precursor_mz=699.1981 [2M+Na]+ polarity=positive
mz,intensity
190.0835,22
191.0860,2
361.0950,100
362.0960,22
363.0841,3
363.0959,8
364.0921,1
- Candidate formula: C14H18N4O4S
- MS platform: Bruker timsTOF Pro 2
- Collision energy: 40 eV
- Collision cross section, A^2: 259.0
